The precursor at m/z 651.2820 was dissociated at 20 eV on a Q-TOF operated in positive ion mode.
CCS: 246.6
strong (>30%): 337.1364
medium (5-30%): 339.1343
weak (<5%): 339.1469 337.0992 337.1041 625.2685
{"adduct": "[2M+Na]+", "formula": "C18H22N2OS"}
